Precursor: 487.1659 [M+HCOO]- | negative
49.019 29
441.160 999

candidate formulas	C22H26N4O4S (+0.5 ppm), C17H33Cl2N4O3P (+2.2 ppm), C19H33ClFO6P (-2.3 ppm); 111 CHNOPSFCl formulas within 5 ppm
formula	C22H26N4O4S
smiles	Cc1oc(-c2[nH]ncc2C(=O)N2CCCC2)cc1S(=O)(=O)NCCCc1ccccc1
name	2-METHYL-N-(3-PHENYLPROPYL)-5-[4-(PYRROLIDINE-1-CARBONYL)-1H-PYRAZOL-5-YL]FURAN-3-SULFONAMIDE
instrument	Orbitrap ID-X
collision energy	NCE 20
